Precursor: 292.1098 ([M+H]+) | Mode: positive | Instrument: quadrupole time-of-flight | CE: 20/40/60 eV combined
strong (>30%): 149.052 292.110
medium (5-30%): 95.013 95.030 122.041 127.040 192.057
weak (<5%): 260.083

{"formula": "C14H14FN3O3", "smiles": "COC(=O)C1(C(=O)NCc2nc3cc(F)ccc3[nH]2)CC1"}
